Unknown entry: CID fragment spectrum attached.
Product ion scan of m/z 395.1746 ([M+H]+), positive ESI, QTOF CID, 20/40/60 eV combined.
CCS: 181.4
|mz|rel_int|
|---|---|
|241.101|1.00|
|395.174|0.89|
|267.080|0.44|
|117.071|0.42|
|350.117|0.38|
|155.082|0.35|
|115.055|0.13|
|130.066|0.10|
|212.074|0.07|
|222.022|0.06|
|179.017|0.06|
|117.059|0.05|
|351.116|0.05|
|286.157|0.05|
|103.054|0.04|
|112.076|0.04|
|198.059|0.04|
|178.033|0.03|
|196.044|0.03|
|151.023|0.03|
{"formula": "C18H26N4O4S", "smiles": "CN(C)S(=O)(=O)c1cccc2c1CCN(C(=O)NCC1(C)CCC(=O)N1)C2"}
